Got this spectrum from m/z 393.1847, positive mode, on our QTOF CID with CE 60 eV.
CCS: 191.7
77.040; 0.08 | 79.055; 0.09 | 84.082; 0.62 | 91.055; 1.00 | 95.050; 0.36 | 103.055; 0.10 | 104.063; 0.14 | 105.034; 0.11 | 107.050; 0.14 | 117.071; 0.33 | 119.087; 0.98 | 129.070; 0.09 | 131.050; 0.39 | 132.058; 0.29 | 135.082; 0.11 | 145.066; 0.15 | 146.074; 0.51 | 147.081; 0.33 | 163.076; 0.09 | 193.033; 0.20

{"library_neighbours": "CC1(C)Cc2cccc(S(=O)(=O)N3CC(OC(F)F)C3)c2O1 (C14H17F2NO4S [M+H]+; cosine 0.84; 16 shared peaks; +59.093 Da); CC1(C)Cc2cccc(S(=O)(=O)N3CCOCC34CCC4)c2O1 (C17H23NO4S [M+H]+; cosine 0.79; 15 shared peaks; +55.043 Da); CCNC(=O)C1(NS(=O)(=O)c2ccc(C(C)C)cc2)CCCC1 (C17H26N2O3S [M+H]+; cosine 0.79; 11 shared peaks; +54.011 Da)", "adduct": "[M+H]+", "candidate_formulas": "C20H28N2O4S (+1.1 ppm), C11H27F3N8S2 (+5.6 ppm), C22H26F2O4 (-6.4 ppm), C17H30Cl2N4O2 (+7.2 ppm), C25H28O2S (-9.1 ppm); 104 CHNOPSFCl formulas within 10 ppm", "formula": "C20H28N2O4S", "smiles": "CC1(C)Cc2cccc(S(=O)(=O)NC3(C(=O)NCC4CC4)CCCC3)c2O1"}
